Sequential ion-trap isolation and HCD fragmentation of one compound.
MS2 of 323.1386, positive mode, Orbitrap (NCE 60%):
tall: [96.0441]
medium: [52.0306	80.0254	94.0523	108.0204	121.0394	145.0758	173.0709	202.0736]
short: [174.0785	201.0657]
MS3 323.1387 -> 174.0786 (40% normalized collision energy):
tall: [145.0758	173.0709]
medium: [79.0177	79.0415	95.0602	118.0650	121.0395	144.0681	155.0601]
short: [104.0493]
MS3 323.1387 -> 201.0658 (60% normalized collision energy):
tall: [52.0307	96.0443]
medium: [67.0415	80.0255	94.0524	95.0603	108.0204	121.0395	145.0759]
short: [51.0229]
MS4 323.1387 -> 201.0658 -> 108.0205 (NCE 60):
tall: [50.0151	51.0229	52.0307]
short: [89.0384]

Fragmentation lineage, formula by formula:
C19H19N2O3+ -(C9H9O2)-> C10H10N2O+
C19H19N2O3+ -(C8H10O)-> C11H9N2O2+ -(C5H5N2)-> C6H4O2+
{"adduct": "[M+H]+", "formula": "C19H18N2O3", "smiles": "Cc1ccc(C)cc1OCc1ccc(C(=O)Nc2ccncc2)o1", "name": "5-[(2,5-dimethylphenoxy)methyl]-N-(4-pyridinyl)-2-furamide"}
